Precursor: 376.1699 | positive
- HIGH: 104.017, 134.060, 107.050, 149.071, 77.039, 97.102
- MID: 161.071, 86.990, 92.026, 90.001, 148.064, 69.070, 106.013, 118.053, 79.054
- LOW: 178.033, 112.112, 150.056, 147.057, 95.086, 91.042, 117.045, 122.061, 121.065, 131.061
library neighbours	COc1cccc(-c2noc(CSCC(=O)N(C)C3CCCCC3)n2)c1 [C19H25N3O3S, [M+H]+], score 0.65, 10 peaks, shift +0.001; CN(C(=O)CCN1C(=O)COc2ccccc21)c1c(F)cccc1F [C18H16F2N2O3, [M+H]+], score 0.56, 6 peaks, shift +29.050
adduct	[M+H]+
formula	C19H25N3O3S
fragments	149.071 C8H9N2O+; 107.050 C7H7O+; 104.017 C3H6NOS+; 97.102 C7H13+; 77.039 C6H5+
diagnostic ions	77.039 = phenyl
groups	amide, methoxy, thioether, benzene ring
smiles	COc1cccc(-c2noc(CSCC(=O)NC3CCCCC3C)n2)c1
instrument	Bruker timsTOF Pro 2
collision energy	60 eV
ccs	192.1
